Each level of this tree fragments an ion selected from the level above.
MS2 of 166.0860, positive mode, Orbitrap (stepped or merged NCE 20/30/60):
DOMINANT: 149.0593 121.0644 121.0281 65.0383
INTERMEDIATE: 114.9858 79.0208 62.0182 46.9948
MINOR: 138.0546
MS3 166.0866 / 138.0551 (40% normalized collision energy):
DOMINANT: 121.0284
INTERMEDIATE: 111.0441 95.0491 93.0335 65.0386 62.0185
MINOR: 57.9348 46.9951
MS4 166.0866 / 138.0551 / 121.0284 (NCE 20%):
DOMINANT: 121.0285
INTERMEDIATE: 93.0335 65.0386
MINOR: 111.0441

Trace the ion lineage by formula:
C9H12NO2+, minus C2H4 gives C7H8NO2+, minus H3N gives C7H5O2+
What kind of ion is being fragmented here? [M+H]+. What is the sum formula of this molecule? C9H11NO2. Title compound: 2-ETHOXYBENZAMIDE. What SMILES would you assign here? CCOc1ccccc1C(N)=O.
